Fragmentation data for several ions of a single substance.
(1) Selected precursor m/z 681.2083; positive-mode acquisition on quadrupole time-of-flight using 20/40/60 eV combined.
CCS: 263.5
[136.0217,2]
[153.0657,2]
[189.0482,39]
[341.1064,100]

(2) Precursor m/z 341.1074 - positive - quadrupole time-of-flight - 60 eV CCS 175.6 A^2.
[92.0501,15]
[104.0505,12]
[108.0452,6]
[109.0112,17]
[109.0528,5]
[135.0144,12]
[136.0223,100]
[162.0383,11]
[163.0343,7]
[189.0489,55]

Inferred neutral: 340.1005 from 681.2083 as [2M+H]+; 340.1001 from 341.1074 as [M+H]+
Formula	C17H16N4O2S
Fragments	from the [2M+H]+ precursor, 341.1064 C17H17N4O2S+; 189.0482 C10H9N2S+
Name	2-hydroxy-6-methyl-N-{1-[4-(pyridin-3-yl)-1,3-thiazol-2-yl]ethyl}pyridine-4-carboxamide
Smiles	Cc1cc(C(=O)NC(C)c2nc(-c3cccnc3)cs2)cc(O)n1
